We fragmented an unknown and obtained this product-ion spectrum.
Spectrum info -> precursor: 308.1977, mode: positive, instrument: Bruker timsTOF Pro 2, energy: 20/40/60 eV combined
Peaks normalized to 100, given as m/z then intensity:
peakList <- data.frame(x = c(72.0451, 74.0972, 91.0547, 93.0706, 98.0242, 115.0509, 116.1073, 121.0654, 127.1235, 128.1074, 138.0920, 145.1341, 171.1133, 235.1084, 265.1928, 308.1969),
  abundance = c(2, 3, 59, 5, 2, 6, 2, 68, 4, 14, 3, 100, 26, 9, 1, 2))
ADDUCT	[M+H]+
NEUTRAL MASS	307.1896
PRECURSOR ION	C16H26N3O3+
FRAGMENTS	171.1133 C8H15N2O2+; 145.1341 C7H17N2O+; 128.1074 C7H14NO+; 121.0654 C8H9O+; 91.0547 C7H7+
DIAGNOSTIC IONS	91.0547 = benzyl/tropylium
FORMULA	C16H25N3O3
RDBE	6
GROUPS	amide, methoxy, urea, benzene ring
SMILES	CCC(C)NC(=O)CCNC(=O)NCc1ccccc1OC
NAME	N-(butan-2-yl)-3-({[(2-methoxyphenyl)methyl]carbamoyl}amino)propanamide
